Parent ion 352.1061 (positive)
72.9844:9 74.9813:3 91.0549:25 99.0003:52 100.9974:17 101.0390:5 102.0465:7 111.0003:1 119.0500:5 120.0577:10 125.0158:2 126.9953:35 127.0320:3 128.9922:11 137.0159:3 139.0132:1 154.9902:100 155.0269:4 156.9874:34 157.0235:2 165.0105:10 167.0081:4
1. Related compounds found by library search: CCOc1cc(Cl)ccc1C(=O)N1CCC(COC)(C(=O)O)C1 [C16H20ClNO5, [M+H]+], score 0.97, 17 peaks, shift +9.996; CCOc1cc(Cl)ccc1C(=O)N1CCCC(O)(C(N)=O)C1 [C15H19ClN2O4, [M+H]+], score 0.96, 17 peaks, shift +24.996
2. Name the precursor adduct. [M+H]+
3. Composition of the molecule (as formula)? C16H18ClN3O4
4. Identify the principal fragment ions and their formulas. 165.0105 C9H6ClO+; 154.9902 C7H4ClO2+; 126.9953 C6H4ClO+; 119.0500 C8H7O+; 102.0465 C8H6+; 101.0390 C8H5+; 99.0003 C5H4Cl+; 91.0549 C7H7+
5. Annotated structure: CCOc1cc(Cl)ccc1C(=O)N1CC(O)CC1c1nc(C)no1
6. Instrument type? Bruker timsTOF Pro 2
7. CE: 60 eV
8. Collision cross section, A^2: 180.2
